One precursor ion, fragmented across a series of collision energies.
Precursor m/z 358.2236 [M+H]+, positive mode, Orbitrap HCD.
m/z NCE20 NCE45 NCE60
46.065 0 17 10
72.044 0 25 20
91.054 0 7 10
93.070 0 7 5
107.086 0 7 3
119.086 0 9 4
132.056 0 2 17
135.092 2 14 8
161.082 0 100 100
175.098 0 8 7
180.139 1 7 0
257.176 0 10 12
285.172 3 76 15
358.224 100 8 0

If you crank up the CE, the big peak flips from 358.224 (C19H28N5O2+) to 161.082 (C8H9N4+).
Question: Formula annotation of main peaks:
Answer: 285.172 C16H21N4O+, 257.176 C15H21N4+, 161.082 C8H9N4+, 132.056 C7H6N3+, 91.054 C7H7+, 72.044 C3H6NO+, 46.065 C2H8N+
Question: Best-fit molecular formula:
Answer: C19H27N5O2
Question: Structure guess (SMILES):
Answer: CCc1nc(C#N)cc(N2CCC(C3CCC(C(=O)N(C)C)O3)CC2)n1
